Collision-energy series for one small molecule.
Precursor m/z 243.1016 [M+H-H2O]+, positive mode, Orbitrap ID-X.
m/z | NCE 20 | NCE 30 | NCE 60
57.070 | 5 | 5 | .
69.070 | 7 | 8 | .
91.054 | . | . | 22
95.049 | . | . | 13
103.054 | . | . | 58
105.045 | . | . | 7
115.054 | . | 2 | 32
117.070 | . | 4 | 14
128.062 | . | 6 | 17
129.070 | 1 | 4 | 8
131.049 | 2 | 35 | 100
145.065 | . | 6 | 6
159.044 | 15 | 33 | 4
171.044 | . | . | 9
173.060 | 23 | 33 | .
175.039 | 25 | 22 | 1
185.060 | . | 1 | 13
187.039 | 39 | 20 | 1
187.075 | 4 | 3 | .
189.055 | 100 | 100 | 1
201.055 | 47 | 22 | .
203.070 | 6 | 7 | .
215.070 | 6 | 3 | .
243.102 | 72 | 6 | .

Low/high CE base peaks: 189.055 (C11H9O3+) / 131.049 (C9H7O+).
Formula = C15H16O4
Smiles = COc1ccc2ccc(=O)oc2c1CC(O)C(=C)C
Name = Auraptenol
